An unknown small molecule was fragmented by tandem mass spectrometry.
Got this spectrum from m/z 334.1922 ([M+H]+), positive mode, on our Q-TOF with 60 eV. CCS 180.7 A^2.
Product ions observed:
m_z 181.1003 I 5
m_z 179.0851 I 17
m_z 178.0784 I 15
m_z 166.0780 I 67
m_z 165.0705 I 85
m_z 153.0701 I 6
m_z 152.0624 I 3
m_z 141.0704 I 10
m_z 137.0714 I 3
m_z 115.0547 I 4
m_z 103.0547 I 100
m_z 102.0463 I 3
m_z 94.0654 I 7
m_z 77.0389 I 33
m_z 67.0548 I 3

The [M+H]+ assignment implies a neutral mass of 334.1922 - 1.0073 = 333.1849 Da.
Mass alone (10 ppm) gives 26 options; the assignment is C21H23N3O, error +2.4 ppm, RDBE 12.
Main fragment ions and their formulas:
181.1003 C14H13+, loss of C7H11N3O
179.0851 C14H11+, loss of C7H13N3O
178.0784 C14H10+, loss of C7H14N3O
137.0714 C7H9N2O+, loss of C14H15N
103.0547 C8H7+, loss of C13H17N3O
102.0463 C8H6+, loss of C13H18N3O
94.0654 C6H8N+, loss of C15H16N2O
77.0389 C6H5+, loss of C15H19N3O; phenyl
67.0548 C5H7+, loss of C16H17N3O
Substructure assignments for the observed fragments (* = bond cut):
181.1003 *C(Cc1ccccc1)c1ccccc1
179.0851 *C(Cc1ccccc1)c1ccccc1
137.0714 *C(=O)N1CCC(C#N)CC1
94.0654 *CCC(C#N)CC*
All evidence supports C21H23N3O with the connectivity c1cccc(CC(NC(=O)N2CCC(C#N)CC2)c2ccccc2)c1.
